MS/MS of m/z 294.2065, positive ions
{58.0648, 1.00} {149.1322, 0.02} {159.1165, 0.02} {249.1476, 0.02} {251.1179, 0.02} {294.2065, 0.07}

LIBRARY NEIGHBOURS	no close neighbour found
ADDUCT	[M+H]+
FORMULA	C17H27NO3
RDBE	5
SMILES	CC1=CCCC2(C)OC2C2OC(=O)C(CN(C)C)C2CC1
NAME	DMAPT
INSTRUMENT	Orbitrap ID-X
COLLISION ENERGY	NCE 30%
